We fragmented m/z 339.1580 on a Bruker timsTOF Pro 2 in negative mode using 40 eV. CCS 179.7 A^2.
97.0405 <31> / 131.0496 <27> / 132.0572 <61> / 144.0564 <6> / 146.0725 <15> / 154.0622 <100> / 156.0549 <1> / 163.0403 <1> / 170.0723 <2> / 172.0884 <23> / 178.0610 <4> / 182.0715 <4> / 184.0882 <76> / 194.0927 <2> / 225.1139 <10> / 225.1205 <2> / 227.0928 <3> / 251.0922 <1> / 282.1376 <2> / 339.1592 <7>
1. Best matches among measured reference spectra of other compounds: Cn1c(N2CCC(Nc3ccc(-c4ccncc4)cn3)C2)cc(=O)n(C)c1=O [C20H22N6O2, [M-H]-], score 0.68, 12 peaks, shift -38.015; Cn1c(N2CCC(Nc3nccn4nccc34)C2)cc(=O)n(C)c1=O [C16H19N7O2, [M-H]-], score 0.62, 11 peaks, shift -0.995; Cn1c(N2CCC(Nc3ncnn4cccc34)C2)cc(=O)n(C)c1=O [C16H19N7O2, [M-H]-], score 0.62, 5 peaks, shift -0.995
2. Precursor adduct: [M-H]-
3. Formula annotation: C17H20N6O2
4. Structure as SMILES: Cn1c(N2CCC(Nc3nc4ccccc4[nH]3)C2)cc(=O)n(C)c1=O
